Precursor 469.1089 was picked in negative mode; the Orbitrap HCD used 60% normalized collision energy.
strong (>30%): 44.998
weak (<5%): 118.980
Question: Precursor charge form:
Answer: [M+HCOO]-
Question: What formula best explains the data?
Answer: C21H25ClO5S
Question: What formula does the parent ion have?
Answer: C22H26ClO7S-
Question: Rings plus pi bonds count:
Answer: 9
Question: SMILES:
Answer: CCOc1ccc(Cc2cc(C3OC(SC)C(O)C(O)C3O)ccc2Cl)cc1
Question: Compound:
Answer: Sotagliflozin
